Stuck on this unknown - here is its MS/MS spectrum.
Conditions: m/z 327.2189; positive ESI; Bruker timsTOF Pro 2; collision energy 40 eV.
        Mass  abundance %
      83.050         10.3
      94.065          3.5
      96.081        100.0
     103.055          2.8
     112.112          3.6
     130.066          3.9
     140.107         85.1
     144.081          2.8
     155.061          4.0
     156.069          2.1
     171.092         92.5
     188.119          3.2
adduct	[M+H]+
formula	C19H26N4O
groups	amide, tertiary amine, benzene ring, piperidine, pyrazole
smiles	CN1CCC(CC(=O)NCc2cccc(-c3cnn(C)c3)c2)CC1
